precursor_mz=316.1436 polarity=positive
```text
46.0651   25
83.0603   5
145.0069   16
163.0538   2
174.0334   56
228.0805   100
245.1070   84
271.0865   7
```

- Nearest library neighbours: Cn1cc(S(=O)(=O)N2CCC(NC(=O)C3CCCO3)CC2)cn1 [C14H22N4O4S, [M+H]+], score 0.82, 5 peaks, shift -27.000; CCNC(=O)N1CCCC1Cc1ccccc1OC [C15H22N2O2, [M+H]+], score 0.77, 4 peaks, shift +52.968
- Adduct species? [M+H]+
- What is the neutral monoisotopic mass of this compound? 315.1365
- Which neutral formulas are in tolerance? C12H21N5O3S (-0.6 ppm), C15H17F4N3 (+1.5 ppm), C13H27Cl2NO3 (-1.5 ppm), C11H25NO7S (+3.7 ppm); 19 CHNOPSFCl formulas within 5 ppm
- Top-ranked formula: C12H21N5O3S
- Product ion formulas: 245.1070 C9H17N4O2S+; 228.0805 C9H14N3O2S+; 174.0334 C5H8N3O2S+; 145.0069 C4H5N2O2S+; 46.0651 C2H8N+
- Key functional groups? sulfonamide, urea, piperidine, pyrazole
- Output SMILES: CCNC(=O)NC1CCN(S(=O)(=O)c2cnn(C)c2)CC1
- Name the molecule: 3-ethyl-1-{1-[(1-methyl-1H-pyrazol-4-yl)sulfonyl]piperidin-4-yl}urea
- MS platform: Orbitrap ID-X
- Which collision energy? NCE 20
